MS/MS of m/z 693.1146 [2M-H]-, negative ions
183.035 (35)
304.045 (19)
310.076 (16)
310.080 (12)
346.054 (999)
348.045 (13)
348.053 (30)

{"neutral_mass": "347.0608", "formula": "C15H14ClN5OS", "groups": "amide, aniline nitrogen, benzene ring, thiophene, aryl chloride", "smiles": "CC(=O)Nc1ccc(Cl)c(NCc2nc(-c3cccs3)n[nH]2)c1", "instrument": "Bruker timsTOF Pro 2", "collision_energy": "40 eV", "ccs": "243.3"}
